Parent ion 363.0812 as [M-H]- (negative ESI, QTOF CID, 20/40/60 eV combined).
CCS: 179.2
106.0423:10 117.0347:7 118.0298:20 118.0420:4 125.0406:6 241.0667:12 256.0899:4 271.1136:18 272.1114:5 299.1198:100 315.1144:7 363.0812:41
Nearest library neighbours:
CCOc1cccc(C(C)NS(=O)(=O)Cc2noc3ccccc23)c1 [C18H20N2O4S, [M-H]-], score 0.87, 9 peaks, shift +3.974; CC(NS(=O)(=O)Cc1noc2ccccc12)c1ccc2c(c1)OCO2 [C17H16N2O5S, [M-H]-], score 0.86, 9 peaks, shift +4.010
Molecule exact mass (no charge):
364.0893
Which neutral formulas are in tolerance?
C12H18ClFN6O2S (+0.1 ppm), C11H18FN6O3PS (+0.6 ppm), C19H18ClFO4 (+2.0 ppm), C17H17FN2O4S (-2.3 ppm), C16H16N2O8 (-6.0 ppm); 140 CHNOPSFCl formulas within 10 ppm
Anyone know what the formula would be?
C17H17FN2O4S
For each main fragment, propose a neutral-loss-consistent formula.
118.0298 C7H4NO-, 117.0347 C8H5O-, 106.0423 C7H6O-
How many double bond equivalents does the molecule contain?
10
Best-matching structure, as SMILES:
COc1ccc(C(C)NS(=O)(=O)Cc2noc3ccccc23)cc1F
